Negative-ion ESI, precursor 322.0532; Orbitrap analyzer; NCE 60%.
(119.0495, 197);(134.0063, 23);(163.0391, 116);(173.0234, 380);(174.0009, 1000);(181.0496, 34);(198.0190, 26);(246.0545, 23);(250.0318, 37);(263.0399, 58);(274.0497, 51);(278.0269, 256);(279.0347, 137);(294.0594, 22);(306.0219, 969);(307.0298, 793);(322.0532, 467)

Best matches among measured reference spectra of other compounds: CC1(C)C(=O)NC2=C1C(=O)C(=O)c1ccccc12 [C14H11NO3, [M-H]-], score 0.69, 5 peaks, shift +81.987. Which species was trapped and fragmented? [M-H]-. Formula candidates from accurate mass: C11H10FN7O2S (+1.3 ppm), C18H13NO3S (-3.5 ppm), C11H18NO6PS (+3.8 ppm); 42 CHNOPSFCl formulas within 5 ppm. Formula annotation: C18H13NO3S. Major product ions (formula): 307.0298 C17H9NO3S-, 306.0219 C17H8NO3S-, 278.0269 C16H8NO2S-, 173.0234 C10H5O3-, 119.0495 C8H7O-. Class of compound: 1-benzopyrans. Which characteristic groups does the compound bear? phenol; benzene ring; thiazole. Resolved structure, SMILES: CCc1cc2c(=O)c(-c3nc4ccccc4s3)coc2cc1O.
